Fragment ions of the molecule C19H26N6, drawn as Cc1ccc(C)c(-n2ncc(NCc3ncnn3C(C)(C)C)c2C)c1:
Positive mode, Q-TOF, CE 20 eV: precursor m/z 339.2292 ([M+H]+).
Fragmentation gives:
weak (up to 5%)	185.1084 [C12H13N2+], 201.1265 [C12H15N3+], 266.1405 [C15H16N5+]
strong (over 30%)	214.1345 [C13H16N3+], 283.1672 [C15H19N6+], 339.2298 [C19H27N6+]
